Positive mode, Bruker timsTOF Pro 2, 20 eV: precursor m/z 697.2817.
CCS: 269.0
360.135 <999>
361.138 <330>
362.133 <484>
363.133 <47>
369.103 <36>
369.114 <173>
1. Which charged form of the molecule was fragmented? [2M+Na]+
2. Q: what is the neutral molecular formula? C18H24ClNO3
3. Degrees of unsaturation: 7
